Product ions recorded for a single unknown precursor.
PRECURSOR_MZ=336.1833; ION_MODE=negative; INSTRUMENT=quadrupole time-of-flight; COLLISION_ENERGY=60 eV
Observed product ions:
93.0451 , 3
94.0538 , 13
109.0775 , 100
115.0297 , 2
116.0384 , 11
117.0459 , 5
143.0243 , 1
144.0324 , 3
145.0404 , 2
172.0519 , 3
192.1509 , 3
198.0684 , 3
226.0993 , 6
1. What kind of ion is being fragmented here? [M-H]-
2. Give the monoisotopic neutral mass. 337.1903
3. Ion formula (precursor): C19H22N5O-
4. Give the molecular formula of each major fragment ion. 116.0384 C7H4N2-; 109.0775 C6H9N2-; 94.0538 C5H6N2-
5. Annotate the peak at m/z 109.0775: C6H9N2-
6. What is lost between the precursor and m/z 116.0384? C12H18N3O
7. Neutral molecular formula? C19H23N5O
8. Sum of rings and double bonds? 11
9. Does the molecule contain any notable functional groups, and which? amide, pyridine, piperidine, imidazole
10. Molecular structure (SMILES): CC(C)c1nccn1C1CCCN(C(=O)c2c[nH]c3ncccc23)C1
11. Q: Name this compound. 3-[2-(propan-2-yl)-1H-imidazol-1-yl]-1-{1H-pyrrolo[2,3-b]pyridine-3-carbonyl}piperidine
